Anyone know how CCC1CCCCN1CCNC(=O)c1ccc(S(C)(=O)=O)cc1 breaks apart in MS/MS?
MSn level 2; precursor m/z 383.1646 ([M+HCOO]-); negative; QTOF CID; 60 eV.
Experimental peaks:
78.9864 34 CH3O2S-
139.9935 100 C6H4O2S-
155.0171 94 C7H7O2S-
CCS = 199.1
